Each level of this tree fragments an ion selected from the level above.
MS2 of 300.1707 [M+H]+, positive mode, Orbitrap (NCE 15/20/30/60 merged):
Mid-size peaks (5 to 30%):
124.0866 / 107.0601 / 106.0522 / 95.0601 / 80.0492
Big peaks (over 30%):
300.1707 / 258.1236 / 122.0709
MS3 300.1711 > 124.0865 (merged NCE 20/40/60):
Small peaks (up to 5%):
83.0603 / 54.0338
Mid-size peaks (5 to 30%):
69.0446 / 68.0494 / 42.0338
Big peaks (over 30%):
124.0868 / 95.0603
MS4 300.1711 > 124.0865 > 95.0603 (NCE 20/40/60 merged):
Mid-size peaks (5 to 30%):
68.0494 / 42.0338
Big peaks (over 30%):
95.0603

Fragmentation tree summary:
C17H22N3O2+ -(C11H12O2)-> C6H10N3+ -(CH3N)-> C5H7N2+
FORMULA	C17H21N3O2
SMILES	O=C(COc1ccccc1C(C)C)N1CCc2[nH]ncc2C1
